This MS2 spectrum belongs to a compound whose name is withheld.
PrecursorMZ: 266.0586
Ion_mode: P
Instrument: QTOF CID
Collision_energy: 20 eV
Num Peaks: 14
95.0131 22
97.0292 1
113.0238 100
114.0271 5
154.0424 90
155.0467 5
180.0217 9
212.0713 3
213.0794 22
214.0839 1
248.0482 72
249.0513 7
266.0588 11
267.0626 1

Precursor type [M+H]+; M(neutral) = 266.0586 - 1.0073 = 265.0513 Da.
Note: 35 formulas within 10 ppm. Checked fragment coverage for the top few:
C9H13FNO5P -0.8 ppm, 63%
C13H12ClNO3 +2.8 ppm, 93%
C12H12NO4P +3.5 ppm, 87%
m/z 213.0794 fits C13H11NO2+ from C13H12ClNO3 but has no sub-formula in C12H12NO4P.
Assigned: C13H12ClNO3; ppm error +2.8; rings + double bonds 8.
Fragment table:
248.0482 C13H11ClNO2+, loss of water (H2O)
213.0794 C13H11NO2+, loss of ClH2O
154.0424 C8H9ClN+, loss of C5H4O3
113.0238 C5H5O3+, loss of C8H8ClN
95.0131 C5H3O2+, loss of C8H10ClNO
Observed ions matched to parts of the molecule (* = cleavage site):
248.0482 *C(=O)C1(C(=O)N2CCc3c(Cl)cccc32)CC1
213.0794 *C(=O)C1(C(=O)N2CCc3c(*)cccc32)CC1
154.0424 *N1CCc2c(Cl)cccc21
113.0238 *C(=O)C1(C(=O)O)CC1
It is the C13H12ClNO3 compound drawn as O=C(O)C1(C(=O)N2CCc3c(Cl)cccc32)CC1.
